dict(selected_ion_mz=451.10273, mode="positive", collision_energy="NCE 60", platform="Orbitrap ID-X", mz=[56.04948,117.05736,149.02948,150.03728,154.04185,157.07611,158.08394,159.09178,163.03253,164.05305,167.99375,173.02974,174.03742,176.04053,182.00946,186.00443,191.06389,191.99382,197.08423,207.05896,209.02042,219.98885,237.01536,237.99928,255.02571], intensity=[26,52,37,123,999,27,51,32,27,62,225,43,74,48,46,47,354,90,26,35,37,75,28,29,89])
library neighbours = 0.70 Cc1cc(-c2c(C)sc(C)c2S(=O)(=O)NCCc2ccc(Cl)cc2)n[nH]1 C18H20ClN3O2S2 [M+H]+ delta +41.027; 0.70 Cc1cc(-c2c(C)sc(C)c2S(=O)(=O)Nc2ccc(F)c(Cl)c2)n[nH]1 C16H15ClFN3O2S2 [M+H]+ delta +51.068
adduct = [M+H]+
neutral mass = 450.0951
formula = C20H23ClN4O2S2
fragments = 255.02571 C10H11N2O2S2+, 191.06389 C10H11N2S+, 174.03742 C10H8NS+, 167.99375 C7H6NS2+, 154.04185 C8H9ClN+
class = Diazinanes / Piperazines
name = 1-(3-CHLOROPHENYL)-4-{[2,5-DIMETHYL-4-(3-METHYL-1H-PYRAZOL-5-YL)THIOPHEN-3-YL]SULFONYL}PIPERAZINE
smiles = Cc1cc(-c2c(C)sc(C)c2S(=O)(=O)N2CCN(c3cccc(Cl)c3)CC2)n[nH]1
